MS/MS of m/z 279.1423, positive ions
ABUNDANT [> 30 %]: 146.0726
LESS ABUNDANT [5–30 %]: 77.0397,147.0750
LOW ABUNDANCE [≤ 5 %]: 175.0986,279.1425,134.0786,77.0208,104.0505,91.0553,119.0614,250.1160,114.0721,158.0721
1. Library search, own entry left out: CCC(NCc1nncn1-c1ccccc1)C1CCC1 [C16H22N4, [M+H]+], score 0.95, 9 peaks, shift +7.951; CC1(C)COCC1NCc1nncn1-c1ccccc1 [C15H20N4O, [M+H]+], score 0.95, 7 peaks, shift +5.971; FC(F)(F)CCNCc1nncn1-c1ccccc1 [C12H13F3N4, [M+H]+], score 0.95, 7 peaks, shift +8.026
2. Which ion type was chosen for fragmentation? [M+H]+
3. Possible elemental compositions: C14H16F2N4 (+2.6 ppm), C8H18N6O5 (+4.2 ppm), C13H20F2O4 (+7.4 ppm), C11H20F2N4S (-9.5 ppm); 16 CHNOPSFCl formulas within 10 ppm
4. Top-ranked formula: C14H16F2N4
5. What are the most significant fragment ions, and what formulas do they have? 175.0986 C9H11N4+, 146.0726 C8H8N3+, 77.0397 C6H5+
6. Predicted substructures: secondary amine, benzene ring
7. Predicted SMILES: CC(NCc1nncn1-c1ccccc1)C1CC1(F)F
8. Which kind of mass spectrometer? Bruker timsTOF Pro 2
9. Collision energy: 20/40/60 eV combined
10. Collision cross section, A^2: 159.6
